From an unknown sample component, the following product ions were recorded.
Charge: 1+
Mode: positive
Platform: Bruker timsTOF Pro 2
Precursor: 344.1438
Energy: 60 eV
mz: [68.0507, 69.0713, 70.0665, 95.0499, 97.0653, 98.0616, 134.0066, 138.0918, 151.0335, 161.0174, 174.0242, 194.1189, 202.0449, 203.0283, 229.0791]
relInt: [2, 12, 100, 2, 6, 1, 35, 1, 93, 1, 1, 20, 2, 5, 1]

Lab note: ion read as [M+H]+, so M = 344.1438 - 1.0073 = 343.1365 Da.
57 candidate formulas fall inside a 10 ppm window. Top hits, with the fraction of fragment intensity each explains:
C18H21N3O2S +3.1 ppm, 100%
C10H17N9O5 +3.7 ppm, 100%
C15H19F2N3O4 +6.3 ppm, 100%
The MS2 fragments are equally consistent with C18H21N3O2S and with C10H17N9O5; C18H21N3O2S is the formula (+3.1 ppm, RDBE 10).
So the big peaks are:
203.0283 C10H7N2OS+, loss of C8H15NO
194.1189 C11H16NO2+, loss of C7H6N2S
151.0335 C7H7N2S+, loss of C11H15NO2
134.0066 C7H4NS+, loss of C11H18N2O2
97.0653 C6H9O+, loss of C12H13N3OS
70.0665 C4H8N+, loss of C14H14N2O2S; pyrrolinium (proline/pyrrolidine immonium)
69.0713 C5H9+, loss of C13H13N3O2S
Fragment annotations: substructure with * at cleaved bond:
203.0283 *CC(*)C(=O)Nc1nccc2sccc12
194.1189 *C(=O)C1CCCN1C(=O)C1CCCC1
151.0335 *Nc1nccc2sccc12
134.0066 *c1nccc2sccc12
Correct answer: O=C(Nc1nccc2sccc12)C1CCCN1C(=O)C1CCCC1 with formula C18H21N3O2S
Similar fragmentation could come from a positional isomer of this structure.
